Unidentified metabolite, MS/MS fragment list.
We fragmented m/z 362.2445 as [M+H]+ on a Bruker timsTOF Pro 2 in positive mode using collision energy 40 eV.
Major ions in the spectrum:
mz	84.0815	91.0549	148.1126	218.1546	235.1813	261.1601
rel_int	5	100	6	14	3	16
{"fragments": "261.1601 C15H21N2O2+; 218.1546 C14H20NO+; 148.1126 C10H14N+; 91.0549 C7H7+; 84.0815 C5H10N+", "diagnostic_ions": "91.0549 = benzyl/tropylium", "formula": "C20H31N3O3", "rdbe": "7", "smiles": "O=C(NCC1(O)CCC1)NC(CC)C1CN(Cc2ccccc2)CCO1"}
